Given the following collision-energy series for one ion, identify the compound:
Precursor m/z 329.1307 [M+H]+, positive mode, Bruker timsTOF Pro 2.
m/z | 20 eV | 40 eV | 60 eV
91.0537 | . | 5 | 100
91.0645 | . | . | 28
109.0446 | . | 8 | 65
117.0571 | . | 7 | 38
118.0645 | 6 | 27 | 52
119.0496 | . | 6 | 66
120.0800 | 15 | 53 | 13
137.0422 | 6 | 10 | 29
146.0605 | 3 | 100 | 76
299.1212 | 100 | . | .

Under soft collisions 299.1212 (C17H16FN2O2+) leads; under hard collisions 91.0537 (C7H7+) leads.
FORMULA	C18H17FN2O3
SMILES	O=C(NCc1cc(F)cc2c1OCOC2)N1Cc2ccccc2C1
